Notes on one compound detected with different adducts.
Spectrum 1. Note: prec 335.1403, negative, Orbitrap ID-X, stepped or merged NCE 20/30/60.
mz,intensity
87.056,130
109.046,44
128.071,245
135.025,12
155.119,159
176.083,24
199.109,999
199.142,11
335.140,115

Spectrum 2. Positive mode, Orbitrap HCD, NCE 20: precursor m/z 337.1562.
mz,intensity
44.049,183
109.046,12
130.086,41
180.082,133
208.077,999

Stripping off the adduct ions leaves 336.1476 from 335.1403 as [M-H]-; 336.1489 from 337.1562 as [M+H]+.
Formula: C17H21FN2O4
Fragments: from the [M+H]+ precursor, 208.077 C11H11FNO2+; 180.082 C10H11FNO+; 130.086 C6H12NO2+; 44.049 C2H6N+
Smiles: CN(CC(=O)N1CCCC(C(=O)O)C1)C(=O)Cc1ccccc1F
Name: 1-{2-[2-(2-fluorophenyl)-N-methylacetamido]acetyl}piperidine-3-carboxylic acid
